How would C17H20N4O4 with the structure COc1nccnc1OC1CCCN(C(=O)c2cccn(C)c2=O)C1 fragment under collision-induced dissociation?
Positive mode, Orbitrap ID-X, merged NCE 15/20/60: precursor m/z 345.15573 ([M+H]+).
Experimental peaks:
136.03933 243
154.04972 999
165.06586 232
219.11299 942
345.15397 69
